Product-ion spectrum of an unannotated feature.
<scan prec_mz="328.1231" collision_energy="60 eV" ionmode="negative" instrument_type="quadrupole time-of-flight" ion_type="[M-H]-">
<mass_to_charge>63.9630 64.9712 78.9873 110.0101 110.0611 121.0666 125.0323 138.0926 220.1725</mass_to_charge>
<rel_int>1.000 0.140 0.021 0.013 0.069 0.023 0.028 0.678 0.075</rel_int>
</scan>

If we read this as [M-H]-, the neutral should be 328.1231 + 1.0073 = 329.1304 Da.
45 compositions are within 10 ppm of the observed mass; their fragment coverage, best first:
C12H24FNO6S -1.4 ppm, 100%
C15H23NO5S +2.1 ppm, 100%
C13H25F2NO2S2 +2.7 ppm, 100%
C9H24N5O4PS +5.2 ppm, 99%
C14H24N3O2PS -7.0 ppm, 99%
Candidate C15H23NO5S preferred (+2.1 ppm, RDBE 5); candidates such as C12H24FNO6S achieve the same coverage only with more heteroatom kinds.
Proposed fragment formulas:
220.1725 C14H22NO-, loss of CO4S
138.0926 C8H12NO-, loss of C7H10O4S
110.0611 C6H8NO-, loss of C9H14O4S
64.9712 HO2S-, loss of C15H21NO3
63.9630 O2S-, loss of C15H22NO3
Fragment-to-structure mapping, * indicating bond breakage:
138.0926 *NC(=O)C1(*)CC2(CCC2)C1
Assigned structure O=C(O)C1(C(=O)NCC2CCS(=O)(=O)CC2)CC2(CCC2)C1; molecular formula C15H23NO5S.
